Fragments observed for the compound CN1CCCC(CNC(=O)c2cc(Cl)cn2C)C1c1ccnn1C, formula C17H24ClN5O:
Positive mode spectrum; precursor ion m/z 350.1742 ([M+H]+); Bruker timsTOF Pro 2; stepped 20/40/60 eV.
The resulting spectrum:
350.175	381
319.132	319
192.150	283
180.150	327
149.108	242
142.006	999
135.092	126
114.011	113
110.097	728
97.089	67
96.081	71
95.061	223
83.061	79
78.034	74
